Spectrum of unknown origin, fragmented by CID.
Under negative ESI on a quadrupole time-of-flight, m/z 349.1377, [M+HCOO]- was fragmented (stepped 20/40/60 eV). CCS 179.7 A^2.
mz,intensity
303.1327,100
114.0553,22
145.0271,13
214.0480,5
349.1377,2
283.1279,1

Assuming [M+HCOO]-, subtracting the adduct gives 349.1377 - 44.9982 = 304.1395 Da for the neutral.
formula_candidates=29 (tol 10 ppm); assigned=C14H19F3N2O2; error=-1.2 ppm; rdbe=5
Product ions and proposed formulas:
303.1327 C14H18F3N2O2-, loss of formic acid from the adduct (CH2O2)
214.0480 C10H7F3NO-, loss of C5H13NO3
145.0271 C7H4F3-, loss of C8H16N2O4
114.0553 C5H8NO2-, loss of C10H12F3NO2
Give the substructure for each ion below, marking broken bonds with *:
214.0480 *C(=O)NC(C)c1ccc(C(F)(F)F)cc1
145.0271 *c1ccc(C(F)(F)F)cc1
114.0553 *C(=O)NC(CC)CO
Taken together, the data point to CCC(CO)NC(=O)NC(C)c1ccc(C(F)(F)F)cc1 (C14H19F3N2O2).
